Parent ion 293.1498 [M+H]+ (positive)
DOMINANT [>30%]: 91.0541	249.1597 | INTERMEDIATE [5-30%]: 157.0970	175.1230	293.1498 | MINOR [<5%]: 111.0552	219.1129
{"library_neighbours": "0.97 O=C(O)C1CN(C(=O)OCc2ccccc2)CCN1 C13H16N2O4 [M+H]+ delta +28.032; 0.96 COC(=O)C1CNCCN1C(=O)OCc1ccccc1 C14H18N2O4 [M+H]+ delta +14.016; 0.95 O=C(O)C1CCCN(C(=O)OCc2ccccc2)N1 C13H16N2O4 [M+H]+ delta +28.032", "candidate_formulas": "C15H20N2O4 (+0.7 ppm), C13H22F2N2OS (+1.5 ppm), C8H17F5N6 (-3.3 ppm), C13H25O5P (-4.9 ppm); 11 CHNOPSFCl formulas within 5 ppm", "formula": "C15H20N2O4", "fragments": "249.1597 C14H21N2O2+, 219.1129 C12H15N2O2+, 175.1230 C11H15N2+, 157.0970 C7H13N2O2+, 91.0541 C7H7+", "diagnostic_ions": "91.0541 = benzyl/tropylium", "smiles": "CCOC(=O)C1CNCCN1C(=O)OCc1ccccc1", "instrument": "Orbitrap ID-X", "collision_energy": "NCE 15%"}
